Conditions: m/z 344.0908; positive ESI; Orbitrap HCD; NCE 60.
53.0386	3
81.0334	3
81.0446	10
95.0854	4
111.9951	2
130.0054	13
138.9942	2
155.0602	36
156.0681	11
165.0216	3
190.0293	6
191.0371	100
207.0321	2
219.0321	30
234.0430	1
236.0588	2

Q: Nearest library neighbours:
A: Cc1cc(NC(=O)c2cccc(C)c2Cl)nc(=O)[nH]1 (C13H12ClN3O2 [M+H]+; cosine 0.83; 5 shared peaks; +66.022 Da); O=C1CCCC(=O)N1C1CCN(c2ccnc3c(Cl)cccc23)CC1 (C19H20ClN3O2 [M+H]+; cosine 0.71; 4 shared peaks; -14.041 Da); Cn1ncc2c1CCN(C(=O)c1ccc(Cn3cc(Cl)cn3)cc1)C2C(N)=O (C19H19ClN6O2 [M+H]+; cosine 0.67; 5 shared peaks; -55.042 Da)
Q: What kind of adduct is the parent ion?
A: [M+H]+
Q: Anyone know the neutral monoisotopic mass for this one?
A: 343.0836
Q: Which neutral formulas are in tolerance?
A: C11H19F2N3O3S2 (-0.2 ppm), C16H14ClN5O2 (-0.2 ppm), C10H19Cl2F4N3O (-1.8 ppm), C13H14F5NO4 (-2.3 ppm), C11H17ClF3N5S (-2.9 ppm); 41 CHNOPSFCl formulas within 5 ppm
Q: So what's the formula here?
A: C16H14ClN5O2
Q: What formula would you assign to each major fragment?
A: 219.0321 C11H8ClN2O+; 191.0371 C10H8ClN2+; 156.0681 C10H8N2+; 155.0602 C10H7N2+; 81.0446 C4H5N2+
Q: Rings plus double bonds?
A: 12
Q: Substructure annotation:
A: amide, pyridine, pyrazole, pyrimidine, aryl chloride
Q: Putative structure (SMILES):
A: O=C(Cn1cccn1)N1CCc2nc3ccc(Cl)cn3c(=O)c2C1
